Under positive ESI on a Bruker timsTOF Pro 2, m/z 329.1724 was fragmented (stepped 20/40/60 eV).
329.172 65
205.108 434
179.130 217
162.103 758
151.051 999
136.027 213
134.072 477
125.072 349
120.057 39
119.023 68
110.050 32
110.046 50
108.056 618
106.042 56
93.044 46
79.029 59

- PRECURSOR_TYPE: [M+H]+
- What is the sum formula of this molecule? C16H20N6O2
- Structural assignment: COc1ccc(NC(=O)NC2CCN(c3ncccn3)CC2)cn1
